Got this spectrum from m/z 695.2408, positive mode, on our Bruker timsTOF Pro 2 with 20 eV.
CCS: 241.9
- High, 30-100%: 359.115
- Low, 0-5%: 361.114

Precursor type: [2M+Na]+. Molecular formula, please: C15H20N4O3S. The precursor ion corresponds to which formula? C30H40N8NaO6S2+.
